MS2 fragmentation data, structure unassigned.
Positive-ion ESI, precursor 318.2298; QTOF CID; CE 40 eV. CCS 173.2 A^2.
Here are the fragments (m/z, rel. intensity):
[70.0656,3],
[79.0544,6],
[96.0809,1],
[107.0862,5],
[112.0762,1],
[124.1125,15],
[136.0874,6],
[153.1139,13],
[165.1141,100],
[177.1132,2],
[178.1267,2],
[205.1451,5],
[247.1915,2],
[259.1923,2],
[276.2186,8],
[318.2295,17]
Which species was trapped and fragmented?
[M+H]+
Provide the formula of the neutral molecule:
C17H27N5O
What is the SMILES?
CC(=O)N1CCCC1C1CCCN1c1nc(C)cc(N(C)C)n1
